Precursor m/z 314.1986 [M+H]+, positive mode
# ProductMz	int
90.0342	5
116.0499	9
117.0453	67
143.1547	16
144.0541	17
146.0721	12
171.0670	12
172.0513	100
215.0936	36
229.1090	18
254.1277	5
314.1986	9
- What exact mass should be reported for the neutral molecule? 313.1903
- Which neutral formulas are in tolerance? C14H24FN5O2 (-0.3 ppm), C9H25ClFN9 (+2.5 ppm), C17H23N5O (+3.4 ppm), C12H29FN3O3P (-5.5 ppm); 15 CHNOPSFCl formulas within 10 ppm
- Formula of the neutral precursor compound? C17H23N5O
- Hydrogen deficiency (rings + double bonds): 9
- Give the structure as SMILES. C1(C(C)C)CN(C)CCN1C(=O)c1nnc2ccccc2c1N
- MS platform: Bruker timsTOF Pro 2
- Collision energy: 40 eV
- Collision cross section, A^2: 175.3
